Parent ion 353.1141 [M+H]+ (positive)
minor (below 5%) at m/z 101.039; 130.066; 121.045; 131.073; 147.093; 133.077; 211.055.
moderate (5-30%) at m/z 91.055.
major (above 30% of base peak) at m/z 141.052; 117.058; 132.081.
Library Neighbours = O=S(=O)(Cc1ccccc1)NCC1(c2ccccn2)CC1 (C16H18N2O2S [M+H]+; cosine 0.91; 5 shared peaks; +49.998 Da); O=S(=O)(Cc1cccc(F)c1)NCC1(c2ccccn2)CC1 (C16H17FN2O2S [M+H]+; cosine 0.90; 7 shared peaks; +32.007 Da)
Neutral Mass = 352.1057
Formula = C17H18F2N2O2S
Fragments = 141.052 C8H7F2+; 132.081 C9H10N+; 117.058 C8H7N+
Smiles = O=S(=O)(Cc1ccc(C(F)F)cc1)NCC1(c2ccccn2)CC1
Instrument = Bruker timsTOF Pro 2
Collision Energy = 40 eV
Ccs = 175.1
